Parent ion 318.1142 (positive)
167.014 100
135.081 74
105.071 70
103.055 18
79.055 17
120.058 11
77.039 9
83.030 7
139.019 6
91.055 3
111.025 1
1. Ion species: [M+H]+
2. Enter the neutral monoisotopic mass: 317.1063
3. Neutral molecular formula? C17H16FNO4
4. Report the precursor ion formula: C17H17FNO4+
5. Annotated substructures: carboxylic acid; amide; methoxy; benzene ring; aryl fluoride
6. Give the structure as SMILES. COc1ccccc1CCNC(=O)c1ccc(C(=O)O)cc1F
7. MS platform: Bruker timsTOF Pro 2
8. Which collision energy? 40 eV
9. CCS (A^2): 172.1
